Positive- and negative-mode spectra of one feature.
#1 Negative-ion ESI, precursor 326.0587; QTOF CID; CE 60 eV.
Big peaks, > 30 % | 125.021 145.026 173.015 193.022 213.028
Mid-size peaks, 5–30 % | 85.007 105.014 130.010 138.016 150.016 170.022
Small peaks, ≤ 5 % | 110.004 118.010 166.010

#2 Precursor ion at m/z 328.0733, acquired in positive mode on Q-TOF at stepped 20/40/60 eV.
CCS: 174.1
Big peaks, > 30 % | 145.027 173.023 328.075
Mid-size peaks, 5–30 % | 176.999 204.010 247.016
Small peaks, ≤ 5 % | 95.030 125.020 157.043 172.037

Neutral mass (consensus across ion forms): 327.0660 from 326.0587 as [M-H]-, 327.0660 from 328.0733 as [M+H]+
FORMULA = C14H12F3N3OS
FRAGMENTS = from the [M+H]+ precursor, 145.027 C7H4F3+, 125.020 C7H3F2+
SMILES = CC1(c2nsc(NC(=O)c3ccc(C(F)F)c(F)c3)n2)CC1
